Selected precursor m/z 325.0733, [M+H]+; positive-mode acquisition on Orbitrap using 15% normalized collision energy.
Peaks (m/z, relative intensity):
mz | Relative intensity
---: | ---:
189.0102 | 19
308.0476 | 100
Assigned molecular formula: C18H13ClN2O2
Translate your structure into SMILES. NC(=O)c1ccccc1NC(=O)c1cccc2c(Cl)cccc12
